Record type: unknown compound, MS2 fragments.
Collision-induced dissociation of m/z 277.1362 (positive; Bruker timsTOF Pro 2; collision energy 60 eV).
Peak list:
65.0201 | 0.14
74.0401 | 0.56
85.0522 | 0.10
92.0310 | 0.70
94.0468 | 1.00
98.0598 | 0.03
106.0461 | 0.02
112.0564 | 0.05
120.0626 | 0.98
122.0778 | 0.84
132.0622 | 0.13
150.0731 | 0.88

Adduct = [M+H]+
Formula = C12H18F2N2O3
Groups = amide, tertiary amine, morpholine
Name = 4-(2,2-difluoroethyl)-N-[(1R,5S,6R)-3-oxabicyclo[3.1.0]hexan-6-yl]morpholine-3-carboxamide
Smiles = C1OCC2C1C2NC(=O)C1COCCN1CC(F)F
